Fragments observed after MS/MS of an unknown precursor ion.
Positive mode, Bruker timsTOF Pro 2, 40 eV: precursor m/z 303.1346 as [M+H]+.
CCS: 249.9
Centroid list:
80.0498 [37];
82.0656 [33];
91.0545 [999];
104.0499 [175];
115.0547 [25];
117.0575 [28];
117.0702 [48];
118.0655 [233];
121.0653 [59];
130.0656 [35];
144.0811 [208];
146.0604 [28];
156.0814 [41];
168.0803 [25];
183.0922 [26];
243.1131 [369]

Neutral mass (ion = [M+H]+): 303.1346 - 1.0073 = 302.1273 Da.
Accurate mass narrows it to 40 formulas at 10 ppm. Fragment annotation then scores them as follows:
C16H18N2O4 +2.2 ppm, 99%
C11H19ClN6O2 +5.0 ppm, 84%
C10H19N6O3P +5.6 ppm, 99%
C9H15FN8O3 +7.3 ppm, 99%
C11H16F2N6O2 -9.8 ppm, 97%
Fragment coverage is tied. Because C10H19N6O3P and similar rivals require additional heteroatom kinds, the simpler C16H18N2O4 is chosen (+2.2 ppm; RDBE 9).
Main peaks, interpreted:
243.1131 C14H15N2O2+, loss of C2H4O2
144.0811 C10H10N+, loss of C6H9NO4
118.0655 C8H8N+, loss of C8H11NO4
104.0499 C7H6N+, loss of C9H13NO4
91.0545 C7H7+, loss of C9H12N2O4; benzyl/tropylium
Portions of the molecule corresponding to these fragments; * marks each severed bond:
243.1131 *c1cc(C2CN(C(=O)C(*)c3ccccc3)C2)no1
91.0545 *C(*)c1ccccc1
The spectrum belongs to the C16H18N2O4 compound COC(C(=O)N1CC(c2cc(CO)on2)C1)c1ccccc1.
